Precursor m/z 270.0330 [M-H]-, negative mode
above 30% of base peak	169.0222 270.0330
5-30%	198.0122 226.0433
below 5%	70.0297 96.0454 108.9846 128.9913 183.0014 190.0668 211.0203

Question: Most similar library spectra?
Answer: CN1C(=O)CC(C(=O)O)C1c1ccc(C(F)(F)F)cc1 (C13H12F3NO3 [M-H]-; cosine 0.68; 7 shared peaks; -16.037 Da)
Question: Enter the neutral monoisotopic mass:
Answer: 271.0411
Question: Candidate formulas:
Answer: C6H12ClFN5O2P (+0.6 ppm), C12H11ClFNO3 (-3.2 ppm), C10H11Cl2N5 (+4.2 ppm), C13H9N3O2S (-4.7 ppm); 16 CHNOPSFCl formulas within 5 ppm
Question: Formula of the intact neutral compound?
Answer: C12H11ClFNO3
Question: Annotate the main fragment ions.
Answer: 226.0433 C11H10ClFNO-; 198.0122 C9H6ClFNO-; 169.0222 C9H7ClF-
Question: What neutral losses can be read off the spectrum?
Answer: CO2 (carbon dioxide) to 226.0433
Question: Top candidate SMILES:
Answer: CN1C(=O)CC(C(=O)O)C1c1ccc(Cl)c(F)c1
Question: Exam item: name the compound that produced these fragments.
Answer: 2-(4-chloro-3-fluorophenyl)-1-methyl-5-oxopyrrolidine-3-carboxylic acid
Question: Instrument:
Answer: Orbitrap ID-X
Question: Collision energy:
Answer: NCE 20/30/60 merged
